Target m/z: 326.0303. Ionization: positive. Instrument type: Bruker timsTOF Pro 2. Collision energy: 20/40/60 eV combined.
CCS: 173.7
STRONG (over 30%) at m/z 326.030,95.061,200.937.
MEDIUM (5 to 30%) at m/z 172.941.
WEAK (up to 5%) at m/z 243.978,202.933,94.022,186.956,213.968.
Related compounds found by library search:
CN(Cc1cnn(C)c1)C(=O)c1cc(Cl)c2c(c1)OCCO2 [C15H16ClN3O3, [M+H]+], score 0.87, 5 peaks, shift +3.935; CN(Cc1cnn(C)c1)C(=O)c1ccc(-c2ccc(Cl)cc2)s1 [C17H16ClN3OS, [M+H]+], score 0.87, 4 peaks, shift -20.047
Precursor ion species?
[M+H]+
What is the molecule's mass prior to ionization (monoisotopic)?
325.0226
What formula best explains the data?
C13H13BrFN3O
Which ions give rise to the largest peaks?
243.978 C9H8BrFNO+, 172.941 C6H3BrF+
Degree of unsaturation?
8
Enter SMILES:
CN(Cc1cnn(C)c1)C(=O)c1cc(F)cc(Br)c1
